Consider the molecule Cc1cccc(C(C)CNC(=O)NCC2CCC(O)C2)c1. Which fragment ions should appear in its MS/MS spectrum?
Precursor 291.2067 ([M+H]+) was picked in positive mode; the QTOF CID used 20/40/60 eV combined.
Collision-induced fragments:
strong (>30%): 273.1965 150.1280 133.1016 116.1074 105.0704 81.0703
medium (5-30%): 291.2073 103.0546 98.0969 79.0548 77.0391
Ion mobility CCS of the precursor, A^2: 169.0
